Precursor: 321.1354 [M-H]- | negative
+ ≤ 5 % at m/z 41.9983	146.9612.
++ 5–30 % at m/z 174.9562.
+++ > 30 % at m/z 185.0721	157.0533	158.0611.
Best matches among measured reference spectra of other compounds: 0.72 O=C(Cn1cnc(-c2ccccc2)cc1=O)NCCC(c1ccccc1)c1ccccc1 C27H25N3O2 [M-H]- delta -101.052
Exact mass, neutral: 322.1430
State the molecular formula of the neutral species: C18H18N4O2
What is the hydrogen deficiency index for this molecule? 12
Substructure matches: amide, benzene ring
Structure, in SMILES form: O=C(Cn1cc(-c2ccccc2)ncc1=O)NCCn1cccc1
Instrument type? Orbitrap ID-X
Collision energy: 30% (normalized)
